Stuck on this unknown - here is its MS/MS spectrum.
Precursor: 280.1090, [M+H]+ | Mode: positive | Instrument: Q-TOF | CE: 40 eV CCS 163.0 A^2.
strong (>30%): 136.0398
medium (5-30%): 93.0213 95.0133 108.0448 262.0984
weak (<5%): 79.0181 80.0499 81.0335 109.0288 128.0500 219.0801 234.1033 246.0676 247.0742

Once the [M+H]+ adduct is accounted for, M = 280.1090 - 1.0073 = 279.1017 Da.
Mass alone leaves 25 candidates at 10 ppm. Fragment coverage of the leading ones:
C13H14FN3O3 -0.7 ppm, 93%
C14H18NO3P -2.5 ppm, 93%
C7H15FN7O2P +3.0 ppm, 99%
C16H13N3O2 +3.4 ppm, 99%
Tie-break: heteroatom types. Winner C16H13N3O2 (+3.4 ppm, RDBE 12); runner-up C7H15FN7O2P needs more element kinds.
Breaking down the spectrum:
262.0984 C16H12N3O+, loss of water (H2O)
136.0398 C7H6NO2+, loss of C9H8N2
108.0448 C6H6NO+, loss of C10H8N2O
93.0213 C5H3NO+, loss of C11H11N2O
80.0499 C5H6N+, loss of C11H8N2O2
Pieces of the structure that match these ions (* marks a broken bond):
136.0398 *C(=O)c1ccc(OC)nc1
108.0448 *c1ccc(OC)nc1
93.0213 *Oc1ccc(*)cn1
80.0499 *c1ccc(*)nc1
It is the C16H13N3O2 compound drawn as COc1ccc(C(=O)Nc2cccc3cccnc23)cn1.
